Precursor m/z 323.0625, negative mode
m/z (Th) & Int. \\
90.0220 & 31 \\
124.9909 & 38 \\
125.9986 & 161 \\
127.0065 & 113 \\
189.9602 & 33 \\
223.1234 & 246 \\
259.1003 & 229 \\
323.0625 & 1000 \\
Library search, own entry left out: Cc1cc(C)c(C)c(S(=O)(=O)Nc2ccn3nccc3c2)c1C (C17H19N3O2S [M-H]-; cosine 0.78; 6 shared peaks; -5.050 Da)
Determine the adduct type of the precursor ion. [M-H]-
Which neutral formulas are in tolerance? C15H17ClN2O2S (-0.5 ppm), C10H14F2N4O4S (-1.9 ppm), C11H18FN2O4PS (-3.4 ppm); 47 CHNOPSFCl formulas within 5 ppm
Candidate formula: C15H17ClN2O2S
Determine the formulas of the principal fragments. 127.0065 C5H4ClN2-; 125.9986 C5H3ClN2-; 124.9909 C5H2ClN2-
Proposed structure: Cc1cc(C)c(C)c(S(=O)(=O)Nc2ccc(Cl)cn2)c1C
MS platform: Orbitrap ID-X
Which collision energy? merged NCE 20/45/60
